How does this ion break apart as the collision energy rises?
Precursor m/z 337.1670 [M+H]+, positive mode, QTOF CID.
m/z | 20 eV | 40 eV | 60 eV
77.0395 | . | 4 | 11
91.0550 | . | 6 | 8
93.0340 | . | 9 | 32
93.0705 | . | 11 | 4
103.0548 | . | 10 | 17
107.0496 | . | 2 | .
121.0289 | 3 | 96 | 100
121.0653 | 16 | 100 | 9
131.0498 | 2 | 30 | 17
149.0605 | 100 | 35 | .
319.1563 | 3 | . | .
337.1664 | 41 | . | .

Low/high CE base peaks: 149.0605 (C9H9O2+) / 121.0289 (C7H5O2+).
Q: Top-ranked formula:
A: C19H20N4O2
Q: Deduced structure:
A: CCOc1ccccc1C(=O)Nc1ccccc1-c1nncn1CC
Q: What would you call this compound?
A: 2-ethoxy-N-[2-(4-ethyl-4H-1,2,4-triazol-3-yl)phenyl]benzamide
